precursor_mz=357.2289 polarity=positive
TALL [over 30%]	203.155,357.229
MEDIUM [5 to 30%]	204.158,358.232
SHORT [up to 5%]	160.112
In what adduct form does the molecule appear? [M+H]+
Formula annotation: C20H28N4O2
What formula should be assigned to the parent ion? C20H29N4O2+
Connectivity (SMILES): Cc1cccc(C)c1N1CCN(Cc2nnc(C3CCCOC3)o2)CC1
MS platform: Bruker timsTOF Pro 2
CE: 20 eV
Collision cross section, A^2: 188.6
